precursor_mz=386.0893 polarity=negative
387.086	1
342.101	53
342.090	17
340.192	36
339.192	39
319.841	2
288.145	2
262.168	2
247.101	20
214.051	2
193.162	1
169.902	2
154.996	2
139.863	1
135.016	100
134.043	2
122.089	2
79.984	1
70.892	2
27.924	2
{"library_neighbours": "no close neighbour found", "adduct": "[M-H]-", "candidate_formulas": "C17H17ClF3N3O2 (+1.1 ppm), C20H18FNO4S (+6.5 ppm), C15H25ClF2NO2PS (-8.9 ppm); 148 CHNOPSFCl formulas within 10 ppm", "formula": "C17H17ClF3N3O2", "precursor_ion": "C17H16ClF3N3O2-", "groups": "carboxylic acid, tertiary amine, benzene ring, piperidine, pyrazole, trifluoromethyl, aryl chloride", "smiles": "O=C(O)c1cccc(CN2CCC(n3ccc(C(F)(F)F)n3)CC2)c1Cl", "instrument": "Bruker timsTOF Pro 2", "collision_energy": "stepped 20/40/60 eV", "ccs": "205.2"}
